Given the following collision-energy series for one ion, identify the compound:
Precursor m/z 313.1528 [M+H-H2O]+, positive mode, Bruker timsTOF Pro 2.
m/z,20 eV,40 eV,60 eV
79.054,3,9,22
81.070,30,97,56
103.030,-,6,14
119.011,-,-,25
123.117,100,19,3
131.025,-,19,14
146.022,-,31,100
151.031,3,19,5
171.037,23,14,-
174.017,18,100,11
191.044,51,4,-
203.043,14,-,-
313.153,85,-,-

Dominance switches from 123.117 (C9H15+) to 146.022 (C6H3F3N+) across the collision energy range.
MolecularFormula: C16H21F3N2O2. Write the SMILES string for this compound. CC(O)(CNC(=O)c1ccncc1C(F)(F)F)C1CCCCC1.
